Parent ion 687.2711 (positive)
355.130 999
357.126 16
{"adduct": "[2M+Na]+", "formula": "C17H21ClN4O", "instrument": "Bruker timsTOF Pro 2", "collision_energy": "20/40/60 eV combined", "ccs": "241.8"}
